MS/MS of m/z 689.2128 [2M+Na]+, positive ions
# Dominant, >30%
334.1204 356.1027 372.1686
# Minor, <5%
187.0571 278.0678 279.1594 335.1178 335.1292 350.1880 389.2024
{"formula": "C19H15N3O3", "instrument": "Bruker timsTOF Pro 2", "collision_energy": "40 eV", "ccs": "250.7"}
